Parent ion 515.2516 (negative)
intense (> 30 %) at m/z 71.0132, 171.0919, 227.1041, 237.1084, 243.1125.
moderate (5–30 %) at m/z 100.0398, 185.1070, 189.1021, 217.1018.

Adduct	[M-H]-
Candidate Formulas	C22H32F4N8O2 (+0.9 ppm), C19H42ClFN8OS2 (-1.3 ppm), C29H35F3N2O3 (-2.1 ppm), C20H38ClN10O2P (-3.2 ppm); 120 CHNOPSFCl formulas within 5 ppm
Formula	C29H35F3N2O3
Fragments	227.1041 C13H14F3-; 171.0919 C11H11N2-; 71.0132 C3H3O2-
Class	Benzene and substituted derivatives / Trifluoromethylbenzenes
Smiles	CCc1cc(C(C)=NOCc2ccc(C3CCCCC3)c(C(F)(F)F)c2)ccc1CN1CC(C(=O)O)C1
Name	Siponimod
Instrument	Orbitrap ID-X
Collision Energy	NCE 45%
